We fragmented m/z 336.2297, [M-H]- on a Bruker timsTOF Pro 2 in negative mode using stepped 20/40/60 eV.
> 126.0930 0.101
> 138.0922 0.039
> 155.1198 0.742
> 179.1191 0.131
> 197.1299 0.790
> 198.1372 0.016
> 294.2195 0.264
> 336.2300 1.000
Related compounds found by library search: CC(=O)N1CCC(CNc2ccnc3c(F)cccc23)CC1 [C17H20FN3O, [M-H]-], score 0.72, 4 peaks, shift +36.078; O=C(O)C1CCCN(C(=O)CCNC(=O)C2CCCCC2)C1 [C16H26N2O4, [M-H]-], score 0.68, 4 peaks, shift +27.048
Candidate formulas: C18H31N3O3 (+1.3 ppm), C15H32FN3O4 (-2.1 ppm), C13H32ClN7O (+3.8 ppm), C12H32N7O2P (+4.3 ppm); 16 CHNOPSFCl formulas within 10 ppm
Chemical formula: C18H31N3O3
Determine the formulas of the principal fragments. 294.2195 C16H28N3O2-; 197.1299 C10H17N2O2-; 155.1198 C8H15N2O-
Annotated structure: CC(=O)NC1(C(=O)NCCC(=O)NC2CCCC2)CCC(C)CC1
